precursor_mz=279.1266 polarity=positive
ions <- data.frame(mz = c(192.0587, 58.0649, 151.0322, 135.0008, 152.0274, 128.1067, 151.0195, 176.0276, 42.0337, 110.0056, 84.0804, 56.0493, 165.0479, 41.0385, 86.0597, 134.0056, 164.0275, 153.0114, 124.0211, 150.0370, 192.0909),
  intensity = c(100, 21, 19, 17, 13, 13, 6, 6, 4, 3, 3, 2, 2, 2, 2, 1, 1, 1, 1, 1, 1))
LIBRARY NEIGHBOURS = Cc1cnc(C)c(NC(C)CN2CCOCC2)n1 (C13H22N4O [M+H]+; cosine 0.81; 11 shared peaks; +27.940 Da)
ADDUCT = [M+H]+
NEUTRAL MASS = 278.1201
FORMULA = C13H18N4OS
SMILES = CC(CN1CCOCC1)Nc1ncnc2sccc12
INSTRUMENT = Orbitrap ID-X
COLLISION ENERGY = 60% (normalized)
